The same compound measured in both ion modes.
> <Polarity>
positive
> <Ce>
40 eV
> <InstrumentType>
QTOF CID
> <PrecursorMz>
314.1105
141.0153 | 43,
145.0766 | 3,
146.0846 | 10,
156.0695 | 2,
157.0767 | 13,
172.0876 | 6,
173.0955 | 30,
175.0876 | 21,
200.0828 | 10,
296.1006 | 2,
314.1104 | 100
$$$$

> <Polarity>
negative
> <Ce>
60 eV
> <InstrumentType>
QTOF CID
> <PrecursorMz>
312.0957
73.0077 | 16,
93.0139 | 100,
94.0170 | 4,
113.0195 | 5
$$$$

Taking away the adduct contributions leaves 313.1032 from 314.1105 as [M+H]+, 313.1030 from 312.0957 as [M-H]-.
Question: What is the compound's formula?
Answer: C17H13F2N3O
Question: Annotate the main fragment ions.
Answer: from the [M+H]+ precursor, 200.0828 C11H10N3O+; 145.0766 C9H9N2+; 141.0153 C7H3F2O+
Question: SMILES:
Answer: Cn1ccnc1-c1cccc(NC(=O)c2ccc(F)cc2F)c1
